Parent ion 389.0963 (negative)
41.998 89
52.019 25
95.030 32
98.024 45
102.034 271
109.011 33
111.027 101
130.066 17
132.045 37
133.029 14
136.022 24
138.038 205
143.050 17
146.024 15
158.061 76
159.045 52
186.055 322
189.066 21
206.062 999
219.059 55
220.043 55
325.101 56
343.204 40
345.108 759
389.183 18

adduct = [M-H]-
formula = C19H19FN2O4S
fragments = 345.108 C18H18FN2O2S-, 186.055 C11H8NO2-, 138.038 C7H8NS-, 111.027 C6H7S-, 102.034 C7H4N-
neutral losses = CO2 (carbon dioxide) to 345.108
diagnostic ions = 41.998 = cyanate
groups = carboxylic acid, amide, benzene ring, thiophene, aryl fluoride
smiles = O=C(CCC(=O)N1CCc2sccc2C1)NC(C(=O)O)c1ccccc1F
instrument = Orbitrap ID-X
collision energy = merged NCE 15/20/60
